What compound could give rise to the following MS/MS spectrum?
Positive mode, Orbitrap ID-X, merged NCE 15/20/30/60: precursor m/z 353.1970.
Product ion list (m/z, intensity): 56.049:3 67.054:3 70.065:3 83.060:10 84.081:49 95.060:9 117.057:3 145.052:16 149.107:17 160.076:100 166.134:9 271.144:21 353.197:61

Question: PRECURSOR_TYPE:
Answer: [M+H]+
Question: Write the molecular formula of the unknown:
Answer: C20H24N4O2
Question: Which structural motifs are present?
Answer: amide, methoxy, benzene ring, indole, piperidine, pyrazole
Question: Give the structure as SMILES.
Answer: COc1ccc2[nH]cc(CC(=O)N3CCCCC3c3ccnn3C)c2c1
